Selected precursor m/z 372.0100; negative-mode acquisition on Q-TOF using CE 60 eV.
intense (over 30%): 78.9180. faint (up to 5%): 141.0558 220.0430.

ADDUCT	[M-H]-
NEUTRAL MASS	373.0174
FORMULA	C15H12BrN5O2
FRAGMENTS	78.9180 Br-
SMILES	COc1ccc(C(=O)Nc2cccc(-c3nnn[nH]3)c2)c(Br)c1
